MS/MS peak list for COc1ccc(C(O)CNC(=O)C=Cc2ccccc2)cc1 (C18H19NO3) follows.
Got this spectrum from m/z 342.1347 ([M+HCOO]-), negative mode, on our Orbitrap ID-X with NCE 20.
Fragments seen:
44.9977	999
296.1279	211	C18H18NO3-
160.0762	40	C10H10NO-
